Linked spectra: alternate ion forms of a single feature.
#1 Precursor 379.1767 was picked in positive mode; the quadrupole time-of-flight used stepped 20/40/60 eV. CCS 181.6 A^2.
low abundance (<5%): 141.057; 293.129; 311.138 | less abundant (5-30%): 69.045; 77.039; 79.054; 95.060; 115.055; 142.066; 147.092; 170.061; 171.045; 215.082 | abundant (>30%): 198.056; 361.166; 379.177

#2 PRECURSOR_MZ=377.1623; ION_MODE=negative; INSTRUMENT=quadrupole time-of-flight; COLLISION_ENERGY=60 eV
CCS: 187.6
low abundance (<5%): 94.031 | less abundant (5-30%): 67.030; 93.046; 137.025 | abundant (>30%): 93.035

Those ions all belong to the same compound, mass 378.1694 from 379.1767 as [M+H]+; 378.1696 from 377.1623 as [M-H]-.
FORMULA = C21H22N4O3
FRAGMENTS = from the [M+H]+ precursor, 361.166 C21H21N4O2+, 198.056 C12H8NO2+, 170.061 C11H8NO+, 79.054 C6H7+, 69.045 C3H5N2+
SMILES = O=C(NC1CC(Cn2cccn2)CC1O)c1ccccc1Oc1cccnc1
